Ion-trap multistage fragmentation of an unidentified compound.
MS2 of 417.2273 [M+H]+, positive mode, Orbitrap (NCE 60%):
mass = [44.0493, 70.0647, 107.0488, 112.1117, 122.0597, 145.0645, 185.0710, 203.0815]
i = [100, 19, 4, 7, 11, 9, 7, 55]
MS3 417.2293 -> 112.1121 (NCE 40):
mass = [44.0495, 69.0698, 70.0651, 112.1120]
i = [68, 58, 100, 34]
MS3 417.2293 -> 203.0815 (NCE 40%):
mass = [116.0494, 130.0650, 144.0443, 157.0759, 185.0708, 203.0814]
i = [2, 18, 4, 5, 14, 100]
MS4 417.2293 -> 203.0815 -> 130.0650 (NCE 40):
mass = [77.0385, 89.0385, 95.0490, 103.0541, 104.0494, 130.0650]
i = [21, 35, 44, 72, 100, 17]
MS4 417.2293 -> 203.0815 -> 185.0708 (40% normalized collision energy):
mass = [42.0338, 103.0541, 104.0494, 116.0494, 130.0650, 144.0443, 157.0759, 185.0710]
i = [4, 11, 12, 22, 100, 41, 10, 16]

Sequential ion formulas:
C25H29N4O2+ -(C18H15N3O2)-> C7H14N+
Formula: C25H28N4O2
Smiles: Cc1[nH]c(-c2ccccc2)nc1C(=O)NC1CC2(CCN(C)CC2)Oc2ccccc21
